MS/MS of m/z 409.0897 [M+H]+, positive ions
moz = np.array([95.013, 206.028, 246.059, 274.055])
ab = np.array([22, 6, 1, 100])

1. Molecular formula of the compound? C18H20N2O5S2
2. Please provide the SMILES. O=C(Nc1sc2c(c1C(=O)NC1CCS(=O)(=O)C1)CCCC2)c1ccco1
3. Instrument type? Bruker timsTOF Pro 2
4. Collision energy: stepped 20/40/60 eV
5. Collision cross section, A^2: 196.4
